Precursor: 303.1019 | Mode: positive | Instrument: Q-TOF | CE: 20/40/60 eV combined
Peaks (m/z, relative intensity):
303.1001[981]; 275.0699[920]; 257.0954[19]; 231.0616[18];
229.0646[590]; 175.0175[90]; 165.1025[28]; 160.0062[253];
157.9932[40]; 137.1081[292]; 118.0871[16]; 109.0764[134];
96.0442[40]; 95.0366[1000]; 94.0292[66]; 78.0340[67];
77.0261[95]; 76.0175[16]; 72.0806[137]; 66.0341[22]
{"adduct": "[M+H]+", "neutral_mass": "302.0936", "precursor_ion": "C12H19N2O5S+", "fragments": "275.0699 C10H15N2O5S+; 229.0646 C9H13N2O3S+; 160.0062 C5H6NO3S+; 95.0366 C5H5NO+; 72.0806 C4H10N+", "neutral_losses": "C2H4 (ethylene) to 275.0699", "diagnostic_ions": "72.0806 = valine immonium", "formula": "C12H18N2O5S", "rdbe": "5", "groups": "carboxylic acid; sulfonamide; pyridine", "smiles": "CCOc1ccc(S(=O)(=O)NC(C(=O)O)C(C)C)cn1", "name": "(2S)-2-(6-ethoxypyridine-3-sulfonamido)-3-methylbutanoic acid"}
